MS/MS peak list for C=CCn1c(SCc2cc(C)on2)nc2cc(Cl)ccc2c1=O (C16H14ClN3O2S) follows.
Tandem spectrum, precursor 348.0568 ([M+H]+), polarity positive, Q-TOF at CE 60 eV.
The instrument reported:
# m/z;INTENSITY
85.011;51
111.000;47
123.996;60
126.000;66
132.998;34
138.011;38
154.006;32
163.007;35
163.991;55
166.006;79
179.001;74
181.017;54
195.963;69
231.032;38
236.989;100
Collision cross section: 175.7
